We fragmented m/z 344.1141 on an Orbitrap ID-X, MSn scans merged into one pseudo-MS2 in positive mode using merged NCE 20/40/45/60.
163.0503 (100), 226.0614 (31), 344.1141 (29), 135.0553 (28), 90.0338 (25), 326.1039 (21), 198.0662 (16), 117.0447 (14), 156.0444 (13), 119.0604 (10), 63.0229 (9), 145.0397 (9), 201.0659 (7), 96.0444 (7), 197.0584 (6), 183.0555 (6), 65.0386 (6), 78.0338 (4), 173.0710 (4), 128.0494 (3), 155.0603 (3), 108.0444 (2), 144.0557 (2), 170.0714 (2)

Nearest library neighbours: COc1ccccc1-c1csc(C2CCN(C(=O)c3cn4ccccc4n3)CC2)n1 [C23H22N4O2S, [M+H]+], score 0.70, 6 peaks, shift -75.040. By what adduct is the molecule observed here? [M+H]+. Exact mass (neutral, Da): 343.1069. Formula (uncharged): C19H13N5O2. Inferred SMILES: O=C(Nc1ccc2nc(-c3ccco3)[nH]c2c1)c1cccn2ccnc12.
